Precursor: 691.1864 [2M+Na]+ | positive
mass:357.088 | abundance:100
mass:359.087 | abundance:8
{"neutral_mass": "334.0987", "formula": "C16H18N2O4S", "instrument": "Bruker timsTOF Pro 2", "collision_energy": "20 eV", "ccs": "268.2"}
